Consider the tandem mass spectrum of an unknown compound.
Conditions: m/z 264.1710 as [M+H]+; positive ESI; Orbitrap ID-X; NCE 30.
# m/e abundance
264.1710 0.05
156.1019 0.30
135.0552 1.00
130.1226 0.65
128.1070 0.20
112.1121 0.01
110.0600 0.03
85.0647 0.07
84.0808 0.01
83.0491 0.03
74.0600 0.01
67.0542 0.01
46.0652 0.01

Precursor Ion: C14H22N3O2+
Formula: C14H21N3O2
Smiles: CCN(CC1CCCO1)C(=O)Nc1ccncc1C
